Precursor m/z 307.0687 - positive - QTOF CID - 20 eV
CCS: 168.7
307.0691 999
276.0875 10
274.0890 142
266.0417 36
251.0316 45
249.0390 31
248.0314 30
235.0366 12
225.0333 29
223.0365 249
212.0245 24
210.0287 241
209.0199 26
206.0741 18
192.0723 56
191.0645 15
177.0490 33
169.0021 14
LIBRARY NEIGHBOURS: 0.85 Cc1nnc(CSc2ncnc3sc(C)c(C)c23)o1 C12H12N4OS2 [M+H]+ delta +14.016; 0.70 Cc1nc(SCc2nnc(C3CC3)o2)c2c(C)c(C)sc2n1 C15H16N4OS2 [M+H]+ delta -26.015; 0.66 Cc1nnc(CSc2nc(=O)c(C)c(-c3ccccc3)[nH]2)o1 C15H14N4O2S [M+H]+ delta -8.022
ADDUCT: [M+H]+
FORMULA: C13H14N4OS2
FRAGMENTS: 223.0365 C10H11N2S2+; 210.0287 C9H10N2S2+; 177.0490 C9H9N2S+
SMILES: Cc1nc(SCc2nnc(C)o2)c2c(C)c(C)sc2n1
